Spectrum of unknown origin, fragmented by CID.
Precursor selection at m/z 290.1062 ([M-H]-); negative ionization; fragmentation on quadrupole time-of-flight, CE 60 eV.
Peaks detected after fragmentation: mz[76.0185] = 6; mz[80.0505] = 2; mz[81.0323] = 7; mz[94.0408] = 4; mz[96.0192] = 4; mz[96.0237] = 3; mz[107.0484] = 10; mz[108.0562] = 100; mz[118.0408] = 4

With [M-H]- as the ion type, we get M = 290.1062 + 1.0073 = 291.1135.
Of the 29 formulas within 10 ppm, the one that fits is C13H14FN5O2 (+1.1 ppm, RDBE 9).
Peak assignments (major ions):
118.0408 C6H4N3-, loss of C7H9FN2O2
108.0562 C5H6N3-, loss of C8H7FN2O2
96.0192 C3H2N3O-, loss of C10H11FN2O
94.0408 C4H4N3-, loss of C9H9FN2O2
76.0185 C5H2N-, loss of C8H11FN4O2
Bond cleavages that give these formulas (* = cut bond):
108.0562 *CCC(*)c1ncn[nH]1
96.0192 *OC(*)c1ncn[nH]1
94.0408 *CC(*)c1ncn[nH]1
76.0185 *c1cccnc1*
Formula C13H14FN5O2 - structure O=C(NCC1CCC(c2ncn[nH]2)O1)c1ncccc1F.
